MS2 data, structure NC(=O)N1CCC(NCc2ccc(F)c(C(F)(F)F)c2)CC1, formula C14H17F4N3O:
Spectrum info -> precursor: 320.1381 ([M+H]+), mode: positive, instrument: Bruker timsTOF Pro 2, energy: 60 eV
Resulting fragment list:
abundant (above 30% of base peak)	127.036 [C7H5F2+] 177.033 [C8H5F4+]
less abundant (5-30%)	137.020 [C8H3F2+] 157.027
low abundance (below 5%)	84.082 [C5H10N+] 107.030
